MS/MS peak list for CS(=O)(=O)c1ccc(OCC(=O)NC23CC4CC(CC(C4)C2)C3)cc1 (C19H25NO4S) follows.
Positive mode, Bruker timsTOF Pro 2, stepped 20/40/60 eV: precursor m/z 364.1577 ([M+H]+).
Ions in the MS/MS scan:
mz_array = [77.039,79.055,93.071,107.086,135.118,364.158]
intensity_array = [2,4,7,6,100,16]
